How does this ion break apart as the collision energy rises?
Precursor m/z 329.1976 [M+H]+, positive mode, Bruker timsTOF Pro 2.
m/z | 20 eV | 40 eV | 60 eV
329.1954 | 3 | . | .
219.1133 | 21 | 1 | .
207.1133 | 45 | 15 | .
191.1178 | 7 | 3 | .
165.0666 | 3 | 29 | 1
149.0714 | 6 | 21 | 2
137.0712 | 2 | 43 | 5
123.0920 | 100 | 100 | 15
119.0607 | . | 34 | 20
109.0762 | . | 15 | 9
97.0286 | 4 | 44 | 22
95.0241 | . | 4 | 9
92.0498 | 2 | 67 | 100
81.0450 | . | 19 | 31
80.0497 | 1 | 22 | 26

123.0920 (C7H11N2+) rules the low-energy spectrum, and 92.0498 (C6H6N+) rules the high-energy one.
fragments: 219.1133 C12H15N2O2+; 207.1133 C11H15N2O2+; 165.0666 C8H9N2O2+; 149.0714 C8H9N2O+; 137.0712 C7H9N2O+; 123.0920 C7H11N2+; 119.0607 C7H7N2+; 109.0762 C6H9N2+
formula: C18H24N4O2
smiles: CC(C)n1cc(C2OCCC2C(=O)N(C)Cc2ccccn2)cn1
